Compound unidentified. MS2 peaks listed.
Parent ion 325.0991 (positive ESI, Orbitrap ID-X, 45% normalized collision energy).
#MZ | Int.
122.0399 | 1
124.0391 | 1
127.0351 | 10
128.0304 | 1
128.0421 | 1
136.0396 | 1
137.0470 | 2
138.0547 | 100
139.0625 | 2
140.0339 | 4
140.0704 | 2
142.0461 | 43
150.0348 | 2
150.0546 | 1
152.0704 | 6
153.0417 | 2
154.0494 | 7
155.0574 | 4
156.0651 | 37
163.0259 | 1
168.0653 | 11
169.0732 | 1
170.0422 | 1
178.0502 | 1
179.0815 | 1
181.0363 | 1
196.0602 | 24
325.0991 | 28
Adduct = [M+H]+
Fragments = 196.0602 C9H10NO4+, 168.0653 C8H10NO3+, 156.0651 C7H10NO3+, 142.0461 C7H6F2N+, 138.0547 C7H8NO2+
Formula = C15H14F2N2O4
Rdbe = 9
Groups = amide; alcohol; methoxy; benzene ring; pyridine; aryl fluoride
Smiles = COc1cn(CC(=O)Nc2ccc(F)cc2F)c(CO)cc1=O
